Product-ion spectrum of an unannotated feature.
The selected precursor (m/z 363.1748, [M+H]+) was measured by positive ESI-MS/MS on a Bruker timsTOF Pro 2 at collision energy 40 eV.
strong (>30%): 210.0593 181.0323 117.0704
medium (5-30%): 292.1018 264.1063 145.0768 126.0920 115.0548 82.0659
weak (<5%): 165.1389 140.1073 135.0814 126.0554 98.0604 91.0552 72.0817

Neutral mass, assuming [M+H]+: 363.1748 - 1.0073 = 362.1675 Da.
Accurate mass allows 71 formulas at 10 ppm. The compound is C19H26N2O3S (+3.1 ppm, 8 rings plus double bonds).
Top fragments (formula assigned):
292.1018 C15H18NO3S+, loss of pyrrolidine (C4H9N)
264.1063 C14H18NO2S+, loss of C5H9NO
210.0593 C10H12NO2S+, loss of C9H15NO
181.0323 C9H9O2S+, loss of C10H18N2O
126.0920 C7H12NO+, loss of C12H15NO2S
117.0704 C9H9+, loss of C10H18N2O3S
115.0548 C9H7+, loss of C10H20N2O3S
82.0659 C5H8N+, loss of C14H19NO3S
72.0817 C4H10N+, loss of C15H17NO3S
Fragment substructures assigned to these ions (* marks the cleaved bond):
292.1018 *C(=O)C1CCN(S(=O)(=O)c2ccc3c(c2)CCC3)CC1
264.1063 *C1CCN(S(=O)(=O)c2ccc3c(c2)CCC3)CC1
181.0323 *S(=O)(=O)c1ccc2c(c1)CCC2
117.0704 *c1ccc2c(c1)CCC2
Record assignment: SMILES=O=C(C1CCN(S(=O)(=O)c2ccc3c(c2)CCC3)CC1)N1CCCC1; formula=C19H26N2O3S
